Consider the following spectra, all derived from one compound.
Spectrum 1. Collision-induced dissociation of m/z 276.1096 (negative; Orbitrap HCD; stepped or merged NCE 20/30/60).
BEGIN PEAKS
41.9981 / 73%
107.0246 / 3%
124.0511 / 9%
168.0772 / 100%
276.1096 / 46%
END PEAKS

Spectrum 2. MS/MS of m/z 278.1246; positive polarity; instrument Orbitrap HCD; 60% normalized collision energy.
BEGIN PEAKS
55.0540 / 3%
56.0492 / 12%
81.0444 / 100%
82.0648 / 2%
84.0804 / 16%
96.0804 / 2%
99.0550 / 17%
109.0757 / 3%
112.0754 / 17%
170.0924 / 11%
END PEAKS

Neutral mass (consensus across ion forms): 277.1169 from 276.1096 as [M-H]-, 277.1173 from 278.1246 as [M+H]+
FORMULA: C12H15N5O3
FRAGMENTS: from the [M-H]- precursor, 168.0772 C7H10N3O2-, 124.0511 C5H6N3O-, 41.9981 CNO-
SMILES: O=C(Cc1ccn[nH]1)N1CCC(c2n[nH]c(=O)o2)CC1
